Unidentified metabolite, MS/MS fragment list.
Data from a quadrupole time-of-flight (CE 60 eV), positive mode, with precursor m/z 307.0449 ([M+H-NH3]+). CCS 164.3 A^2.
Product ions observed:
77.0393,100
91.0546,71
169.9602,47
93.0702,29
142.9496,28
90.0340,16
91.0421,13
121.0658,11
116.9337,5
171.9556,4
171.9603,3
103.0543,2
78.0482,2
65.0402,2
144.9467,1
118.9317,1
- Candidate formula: C14H18BrN3O
- Annotation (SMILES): NC1CC2CC(C(=O)NCc3ccc(Br)cn3)CC12
